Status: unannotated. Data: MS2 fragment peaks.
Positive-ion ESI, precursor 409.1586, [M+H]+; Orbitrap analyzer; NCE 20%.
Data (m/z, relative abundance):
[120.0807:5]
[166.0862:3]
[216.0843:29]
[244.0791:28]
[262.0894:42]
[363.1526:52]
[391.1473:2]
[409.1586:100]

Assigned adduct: [M+H]+. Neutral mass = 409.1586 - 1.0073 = 408.1513 Da.
Formula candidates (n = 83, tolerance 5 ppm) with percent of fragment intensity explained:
C12H21FN8O7 -1.0 ppm, 100%
C17H23F3N2O6 +1.2 ppm, 100%
C23H24N2O3S +1.4 ppm, 100%
C20H25FN2O4S -1.4 ppm, 100%
C15H20N8O6 +1.8 ppm, 100%
Tie-break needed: C23H24N2O3S = C15H20N8O6 on fragment coverage. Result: C23H24N2O3S (+1.4 ppm, RDBE 13).
My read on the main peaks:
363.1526 C22H23N2OS+, loss of formic acid (or H2O + CO) (CH2O2)
244.0791 C14H14NOS+, loss of C9H11NO2
216.0843 C13H14NS+, loss of C10H11NO3
120.0807 C8H10N+, loss of C15H15NO3S; phenylalanine immonium
Annotated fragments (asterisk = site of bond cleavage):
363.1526 *C(Cc1ccccc1)NC(=O)Cc1csc(-c2ccc(C(C)C)cc2)n1
244.0791 *C(=O)Cc1csc(-c2ccc(C(C)C)cc2)n1
216.0843 *Cc1csc(-c2ccc(C(C)C)cc2)n1
120.0807 *NC(*)Cc1ccccc1
Note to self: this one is CC(C)c1ccc(-c2nc(CC(=O)NC(Cc3ccccc3)C(=O)O)cs2)cc1, C23H24N2O3S.
